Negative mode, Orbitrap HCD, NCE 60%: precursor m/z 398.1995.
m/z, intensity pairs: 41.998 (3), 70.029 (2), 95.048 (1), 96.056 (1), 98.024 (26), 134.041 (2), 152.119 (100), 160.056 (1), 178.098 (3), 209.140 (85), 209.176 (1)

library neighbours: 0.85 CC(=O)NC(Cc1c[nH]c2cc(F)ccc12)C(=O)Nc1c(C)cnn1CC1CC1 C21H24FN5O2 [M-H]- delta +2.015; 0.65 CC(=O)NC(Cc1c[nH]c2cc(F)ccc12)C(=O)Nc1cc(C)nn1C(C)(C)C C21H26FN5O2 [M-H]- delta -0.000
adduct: [M-H]-
candidate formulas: C21H26FN5O2 (-0.7 ppm), C13H28ClF2N9O (-1.4 ppm), C15H32Cl2FN7 (-3.1 ppm), C15H31ClFN5O4 (+4.8 ppm), C19H31FN3O3P (-4.8 ppm); 31 CHNOPSFCl formulas within 5 ppm
formula: C21H26FN5O2
diagnostic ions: 41.998 = cyanate
smiles: Fc1ccc2c(CC(NC(C)=O)C(=O)Nc3cc(CC(C)(C)C)[nH]n3)c[nH]c2c1
